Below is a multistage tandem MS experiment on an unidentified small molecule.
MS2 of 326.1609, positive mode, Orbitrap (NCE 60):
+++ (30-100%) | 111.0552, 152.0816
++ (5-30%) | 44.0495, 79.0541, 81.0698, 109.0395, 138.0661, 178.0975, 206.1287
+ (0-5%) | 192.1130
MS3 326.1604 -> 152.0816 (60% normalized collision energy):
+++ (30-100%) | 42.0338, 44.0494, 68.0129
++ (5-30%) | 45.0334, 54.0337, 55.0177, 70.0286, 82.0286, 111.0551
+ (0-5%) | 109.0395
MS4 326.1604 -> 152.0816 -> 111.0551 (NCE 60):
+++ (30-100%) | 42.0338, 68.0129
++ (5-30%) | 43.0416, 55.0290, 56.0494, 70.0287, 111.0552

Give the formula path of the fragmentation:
C17H20N5O2+ -(C10H10N2O)-> C7H10N3O+ -(C2H3N)-> C5H7N2O+
1. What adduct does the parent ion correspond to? [M+H]+
2. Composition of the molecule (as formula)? C17H19N5O2
3. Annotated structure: COc1cc(N2CCCC(COc3cc(C#N)ccn3)C2)ncn1
